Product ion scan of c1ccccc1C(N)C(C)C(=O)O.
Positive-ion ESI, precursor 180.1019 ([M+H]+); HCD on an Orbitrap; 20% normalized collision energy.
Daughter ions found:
(107.0489, 100);(57.0333, 38);(91.0540, 18);(163.0754, 8);(119.0854, 5);(79.0540, 3);(135.0803, 3)
